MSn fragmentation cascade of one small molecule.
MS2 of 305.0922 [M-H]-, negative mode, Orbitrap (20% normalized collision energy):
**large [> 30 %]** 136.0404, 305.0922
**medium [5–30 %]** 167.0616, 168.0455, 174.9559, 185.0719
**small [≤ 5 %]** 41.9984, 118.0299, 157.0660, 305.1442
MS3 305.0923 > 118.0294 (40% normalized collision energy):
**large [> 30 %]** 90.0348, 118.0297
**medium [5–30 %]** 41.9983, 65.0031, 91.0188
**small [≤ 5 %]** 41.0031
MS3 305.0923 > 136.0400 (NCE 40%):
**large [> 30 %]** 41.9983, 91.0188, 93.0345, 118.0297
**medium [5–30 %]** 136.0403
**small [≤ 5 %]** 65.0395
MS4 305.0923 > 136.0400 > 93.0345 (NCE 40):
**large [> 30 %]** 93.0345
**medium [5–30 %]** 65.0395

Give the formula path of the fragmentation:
C18H13N2O3- -(C11H9NO2)-> C7H4NO-
C18H13N2O3- -(C11H7NO)-> C7H6NO2- -(CHNO)-> C6H5O-
Formula	C18H14N2O3
Class	Naphthalenes / Naphthols and derivatives
Smiles	O=C(NN=Cc1c(O)ccc2ccccc12)c1ccccc1O
Name	HNASH
